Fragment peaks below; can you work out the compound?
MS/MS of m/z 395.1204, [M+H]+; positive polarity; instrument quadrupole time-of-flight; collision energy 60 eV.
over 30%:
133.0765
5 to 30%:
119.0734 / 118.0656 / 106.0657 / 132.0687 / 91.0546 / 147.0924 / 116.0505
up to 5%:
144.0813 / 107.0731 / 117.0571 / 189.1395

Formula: C19H23ClN2O3S
Smiles: CCCCN1Cc2cccc(NS(=O)(=O)c3cc(OC)ccc3Cl)c2C1
